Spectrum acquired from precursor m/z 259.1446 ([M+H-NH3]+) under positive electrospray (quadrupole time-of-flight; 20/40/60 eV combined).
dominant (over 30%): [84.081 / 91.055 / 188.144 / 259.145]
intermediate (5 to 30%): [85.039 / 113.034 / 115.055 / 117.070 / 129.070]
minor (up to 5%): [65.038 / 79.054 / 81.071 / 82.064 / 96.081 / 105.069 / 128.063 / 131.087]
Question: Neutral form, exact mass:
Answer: 275.1634
Question: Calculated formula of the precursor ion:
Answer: C15H19N2O2+
Question: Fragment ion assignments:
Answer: 188.144 C13H18N+, 129.070 C10H9+, 117.070 C9H9+, 115.055 C9H7+, 113.034 C4H5N2O2+, 91.055 C7H7+, 85.039 C3H5N2O+, 84.081 C5H10N+
Question: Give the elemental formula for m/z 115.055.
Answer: C9H7+
Question: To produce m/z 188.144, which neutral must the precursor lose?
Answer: C2HNO2
Question: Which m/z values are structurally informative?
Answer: 91.055 = benzyl/tropylium
Question: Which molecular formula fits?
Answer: C15H21N3O2
Question: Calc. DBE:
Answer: 7
Question: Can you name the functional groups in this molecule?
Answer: amide, tertiary amine, urea, benzene ring, pyrrolidine
Question: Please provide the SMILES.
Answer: NC(=O)NC(=O)CN1CCCC1CCc1ccccc1
